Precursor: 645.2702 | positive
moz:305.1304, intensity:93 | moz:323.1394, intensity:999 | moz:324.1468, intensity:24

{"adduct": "[2M+H]+", "formula": "C19H18N2O3", "precursor_ion": "C38H37N4O6+", "smiles": "CCOc1ccc(NC(=O)c2cncc3ccccc23)cc1CO", "instrument": "Bruker timsTOF Pro 2", "collision_energy": "20 eV", "ccs": "255.2"}
